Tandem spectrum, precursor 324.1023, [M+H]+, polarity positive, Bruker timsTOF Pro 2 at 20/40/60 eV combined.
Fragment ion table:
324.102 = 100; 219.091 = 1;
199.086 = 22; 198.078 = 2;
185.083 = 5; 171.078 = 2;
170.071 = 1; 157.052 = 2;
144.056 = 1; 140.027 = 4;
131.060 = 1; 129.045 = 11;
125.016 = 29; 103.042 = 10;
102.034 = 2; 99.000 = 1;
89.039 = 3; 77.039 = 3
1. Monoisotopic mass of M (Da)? 323.0938
2. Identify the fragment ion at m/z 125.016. C7H6Cl+
3. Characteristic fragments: 125.016 = chlorobenzyl, 77.039 = phenyl
4. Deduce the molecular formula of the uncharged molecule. C17H14ClN5
5. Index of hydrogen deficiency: 13
6. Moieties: aniline nitrogen; benzene ring; aryl chloride
7. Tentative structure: Cc1nnc2c3ccccc3c(NCc3ccccc3Cl)nn12
